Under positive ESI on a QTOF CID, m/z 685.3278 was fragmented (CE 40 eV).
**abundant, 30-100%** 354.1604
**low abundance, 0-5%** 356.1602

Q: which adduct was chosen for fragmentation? [2M+Na]+
Which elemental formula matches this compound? C18H22FN3O2
